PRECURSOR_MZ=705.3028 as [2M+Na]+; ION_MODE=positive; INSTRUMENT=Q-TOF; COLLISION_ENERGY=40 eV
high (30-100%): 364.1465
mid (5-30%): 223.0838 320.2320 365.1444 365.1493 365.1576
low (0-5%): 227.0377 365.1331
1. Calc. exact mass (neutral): 341.1562
2. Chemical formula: C19H23N3OS
3. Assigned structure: O=C(NCCCc1nc(-c2ccncc2)cs1)C1CC2CCC1C2
4. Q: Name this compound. N-{3-[4-(pyridin-4-yl)-1,3-thiazol-2-yl]propyl}bicyclo[2.2.1]heptane-2-carboxamide
